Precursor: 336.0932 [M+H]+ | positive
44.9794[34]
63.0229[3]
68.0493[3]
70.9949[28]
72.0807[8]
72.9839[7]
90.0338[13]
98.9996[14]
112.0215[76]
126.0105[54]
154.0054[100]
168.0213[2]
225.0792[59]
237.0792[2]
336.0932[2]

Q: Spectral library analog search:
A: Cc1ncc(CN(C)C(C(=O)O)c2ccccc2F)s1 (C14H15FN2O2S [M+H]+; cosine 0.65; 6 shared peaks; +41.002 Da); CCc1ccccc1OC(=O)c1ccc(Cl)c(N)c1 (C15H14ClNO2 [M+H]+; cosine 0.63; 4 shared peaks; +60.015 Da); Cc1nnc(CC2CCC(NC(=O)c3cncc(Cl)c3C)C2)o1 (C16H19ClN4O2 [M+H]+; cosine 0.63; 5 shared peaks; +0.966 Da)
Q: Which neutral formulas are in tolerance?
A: C16H18ClN3OS (0.0 ppm), C15H18N3O2PS (+0.6 ppm), C13H19ClFN3O2S (-3.4 ppm); 37 CHNOPSFCl formulas within 5 ppm
Q: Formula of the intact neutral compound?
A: C16H18ClN3OS
Q: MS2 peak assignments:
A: 225.0792 C11H14ClN2O+; 154.0054 C7H5ClNO+; 126.0105 C6H5ClN+; 112.0215 C5H6NS+; 90.0338 C6H4N+
Q: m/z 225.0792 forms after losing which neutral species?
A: C5H5NS
Q: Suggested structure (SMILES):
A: Cc1ncc(CNc2ccc(Cl)cc2C(=O)N2CCCC2)s1
Q: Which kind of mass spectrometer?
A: Orbitrap ID-X, MSn scans merged into one pseudo-MS2
Q: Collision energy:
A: merged NCE 15/20/40/60
